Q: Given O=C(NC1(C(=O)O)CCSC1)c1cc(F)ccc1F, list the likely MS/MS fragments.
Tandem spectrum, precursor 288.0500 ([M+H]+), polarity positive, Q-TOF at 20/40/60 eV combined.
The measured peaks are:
85.0111/2  102.0376/6  113.0202/33  141.0160/100  242.0453/55  288.0507/3
